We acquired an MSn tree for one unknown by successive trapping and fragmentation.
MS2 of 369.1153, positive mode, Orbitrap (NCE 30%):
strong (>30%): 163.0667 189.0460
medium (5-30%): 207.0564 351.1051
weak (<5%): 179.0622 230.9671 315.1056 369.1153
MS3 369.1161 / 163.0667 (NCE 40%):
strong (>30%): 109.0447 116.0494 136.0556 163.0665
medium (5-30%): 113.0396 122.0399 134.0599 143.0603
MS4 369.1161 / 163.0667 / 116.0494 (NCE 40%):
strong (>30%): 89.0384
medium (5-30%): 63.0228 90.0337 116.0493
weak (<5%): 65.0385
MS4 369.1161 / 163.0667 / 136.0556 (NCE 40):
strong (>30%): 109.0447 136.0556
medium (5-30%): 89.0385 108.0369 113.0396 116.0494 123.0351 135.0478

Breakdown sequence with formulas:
C19H15F2N4O2+, minus C10H7FN2O2 gives C9H8FN2+, minus CH2FN gives C8H6N+
C19H15F2N4O2+, minus C10H7FN2O2 gives C9H8FN2+, minus CHN gives C8H7FN+
{"adduct": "[M+H]+", "formula": "C19H14F2N4O2", "smiles": "C(=O)(Nc1ccc(F)c(NC(=O)C=C)c1)c1cnn(-c2ccccc2F)c1"}
